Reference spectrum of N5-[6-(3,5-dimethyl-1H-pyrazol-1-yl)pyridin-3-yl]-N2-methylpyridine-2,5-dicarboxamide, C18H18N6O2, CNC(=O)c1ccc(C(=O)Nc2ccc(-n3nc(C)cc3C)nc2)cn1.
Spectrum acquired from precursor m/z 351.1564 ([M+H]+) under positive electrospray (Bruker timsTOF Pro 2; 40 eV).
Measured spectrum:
strong (>30%): 187.098 223.099 251.094 264.126 292.120 333.145 351.157
medium (5-30%): 147.077 163.051 190.098 196.051 215.094 237.113 247.098 265.118 294.136
